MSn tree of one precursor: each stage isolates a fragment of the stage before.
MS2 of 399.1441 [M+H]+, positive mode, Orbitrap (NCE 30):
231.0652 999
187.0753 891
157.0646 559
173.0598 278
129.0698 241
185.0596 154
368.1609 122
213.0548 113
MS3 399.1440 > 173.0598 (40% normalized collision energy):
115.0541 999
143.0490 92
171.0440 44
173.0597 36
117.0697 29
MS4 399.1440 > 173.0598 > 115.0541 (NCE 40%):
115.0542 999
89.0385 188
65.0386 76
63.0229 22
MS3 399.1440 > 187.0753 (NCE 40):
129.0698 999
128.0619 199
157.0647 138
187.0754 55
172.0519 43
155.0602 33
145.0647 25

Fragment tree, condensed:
C22H23O7+ -(C11H14O5)-> C11H9O2+ -(C2H2O2)-> C9H7+
C22H23O7+ -(C10H12O5)-> C12H11O2+
{"formula": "C22H22O7", "class": "Lignans, neolignans and related compounds > Lignan lactones", "np_class": "Shikimates and Phenylpropanoids > Lignans", "name": "Deoxypodophyllotoxin", "smiles": "COc1cc(C2c3cc4c(cc3CC3COC(=O)C32)OCO4)cc(OC)c1OC"}
